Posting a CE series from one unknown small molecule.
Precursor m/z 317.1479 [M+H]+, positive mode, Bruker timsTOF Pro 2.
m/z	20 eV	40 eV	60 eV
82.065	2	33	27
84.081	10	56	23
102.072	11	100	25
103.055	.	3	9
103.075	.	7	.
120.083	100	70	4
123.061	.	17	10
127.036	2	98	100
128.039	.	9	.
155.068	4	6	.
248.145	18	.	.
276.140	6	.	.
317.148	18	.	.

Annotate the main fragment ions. 120.083 C5H11FNO+, 102.072 C5H9FN+, 84.081 C5H10N+, 82.065 C5H8N+. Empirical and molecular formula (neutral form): C15H19F3N2O2. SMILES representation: c1cc(C(CC)NC(=O)N2CC(F)CC2CO)c(F)cc1F.
